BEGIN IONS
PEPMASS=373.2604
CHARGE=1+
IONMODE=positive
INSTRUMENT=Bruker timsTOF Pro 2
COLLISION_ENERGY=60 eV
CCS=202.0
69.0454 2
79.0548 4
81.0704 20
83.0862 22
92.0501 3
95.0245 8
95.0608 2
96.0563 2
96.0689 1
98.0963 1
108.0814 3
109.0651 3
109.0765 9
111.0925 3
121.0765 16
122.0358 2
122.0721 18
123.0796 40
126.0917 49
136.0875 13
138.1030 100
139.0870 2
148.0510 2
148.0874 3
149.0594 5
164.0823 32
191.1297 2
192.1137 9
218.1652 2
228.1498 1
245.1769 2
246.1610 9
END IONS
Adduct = [M+H]+
Formula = C21H32N4O2
Name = 4-(2-cyclopentylacetamido)-N-[2-(propan-2-yl)pyrimidin-5-yl]cyclohexane-1-carboxamide
Smiles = CC(C)c1ncc(NC(=O)C2CCC(NC(=O)CC3CCCC3)CC2)cn1
